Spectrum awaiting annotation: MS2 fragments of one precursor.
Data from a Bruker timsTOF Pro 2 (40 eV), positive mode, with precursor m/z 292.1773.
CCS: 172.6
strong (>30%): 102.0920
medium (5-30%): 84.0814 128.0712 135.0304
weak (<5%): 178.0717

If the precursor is [M+H]+, then M = 292.1773 - 1.0073 = 291.1700 Da.
Elemental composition C14H21N5O2 (+1.7 ppm, RDBE 7), picked from 9 formulas within 10 ppm.
Assign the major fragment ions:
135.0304 C5H3N4O+, loss of C9H19NO
128.0712 C6H10NO2+, loss of C8H12N4
102.0920 C5H12NO+, loss of C9H10N4O
84.0814 C5H10N+, loss of C9H12N4O2
Give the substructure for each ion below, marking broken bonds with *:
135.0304 *C(=O)Nc1nn(*)cc1C#N
128.0712 *C(=O)N1CCOC(C)C1
102.0920 *N1CCOC(C)C1
Formula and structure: C14H21N5O2; CC1CN(C(=O)Nc2nn(C(C)(C)C)cc2C#N)CCO1
